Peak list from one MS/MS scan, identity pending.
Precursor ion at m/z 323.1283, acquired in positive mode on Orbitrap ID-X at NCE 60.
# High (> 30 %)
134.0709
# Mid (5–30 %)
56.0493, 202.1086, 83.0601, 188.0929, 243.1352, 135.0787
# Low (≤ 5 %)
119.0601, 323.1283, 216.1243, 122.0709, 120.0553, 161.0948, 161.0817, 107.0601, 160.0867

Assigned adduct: [M+H]+. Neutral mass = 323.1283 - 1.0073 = 322.1210 Da.
At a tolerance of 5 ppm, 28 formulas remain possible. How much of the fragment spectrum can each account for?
C13H18N6O2S -0.5 ppm, 99%
C11H12F2N10 -1.3 ppm, 94%
C13H15F5N4 -2.1 ppm, 95%
C10H16F2N6O4 +2.8 ppm, 83%
The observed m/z 243.1352 matches C12H15N6+, which is contained in C13H18N6O2S and absent from C13H15F5N4.
Taking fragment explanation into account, C13H18N6O2S ranks highest (-0.5 ppm; RDBE 8).
The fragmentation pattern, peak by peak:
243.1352 C12H15N6+, loss of CH4O2S
202.1086 C10H12N5+, loss of C3H7NO2S
188.0929 C9H10N5+, loss of C4H9NO2S
135.0787 C7H9N3+, loss of C6H10N3O2S
134.0709 C7H8N3+, loss of C6H11N3O2S
83.0601 C4H7N2+, loss of C9H12N4O2S
56.0493 C3H6N+, loss of C10H13N5O2S
Annotation: C1CN(c2ccc(-n3ccnc3C)nn2)CCN1S(C)(=O)=O, C13H18N6O2S
